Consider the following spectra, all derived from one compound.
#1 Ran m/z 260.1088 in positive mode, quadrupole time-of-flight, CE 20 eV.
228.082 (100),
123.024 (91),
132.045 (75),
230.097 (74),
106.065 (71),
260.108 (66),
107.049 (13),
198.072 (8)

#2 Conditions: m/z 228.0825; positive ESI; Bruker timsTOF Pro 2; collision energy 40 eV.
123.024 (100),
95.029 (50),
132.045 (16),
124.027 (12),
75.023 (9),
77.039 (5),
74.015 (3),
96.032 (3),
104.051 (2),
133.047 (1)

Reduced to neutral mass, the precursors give 259.1015 from 260.1088 as [M+H]+; 259.1014 from 228.0825 as [M+H-CH3OH]+.
{"formula": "C15H14FNO2", "fragments": "from the [M+H-CH3OH]+ precursor, 132.045 C8H6NO+, 123.024 C7H4FO+, 95.029 C6H4F+, 77.039 C6H5+, 75.023 C6H3+", "smiles": "O=C(Nc1ccc(COC)cc1)c1ccccc1F"}
